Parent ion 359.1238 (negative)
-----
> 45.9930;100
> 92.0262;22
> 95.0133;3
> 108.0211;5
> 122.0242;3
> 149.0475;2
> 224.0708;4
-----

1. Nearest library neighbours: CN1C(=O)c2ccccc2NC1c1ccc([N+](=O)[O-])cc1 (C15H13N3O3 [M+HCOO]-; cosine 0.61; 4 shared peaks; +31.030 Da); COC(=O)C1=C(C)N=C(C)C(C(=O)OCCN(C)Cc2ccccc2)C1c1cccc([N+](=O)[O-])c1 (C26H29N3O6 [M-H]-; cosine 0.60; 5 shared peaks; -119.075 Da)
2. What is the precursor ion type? [M-H]-
3. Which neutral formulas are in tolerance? C11H25FN4O4S2 (+2.6 ppm), C18H20N2O6 (-2.9 ppm), C14H22ClFN6S (+3.2 ppm), C10H22ClFN6O5 (-3.7 ppm); 45 CHNOPSFCl formulas within 5 ppm
4. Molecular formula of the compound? C18H20N2O6
5. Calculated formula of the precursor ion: C18H19N2O6-
6. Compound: nitrendipine
7. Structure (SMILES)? CCOC(=O)C1=C(C)NC(C)=C(C(=O)OC)C1c1cccc([N+](=O)[O-])c1
8. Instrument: Orbitrap ID-X
9. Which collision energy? NCE 60
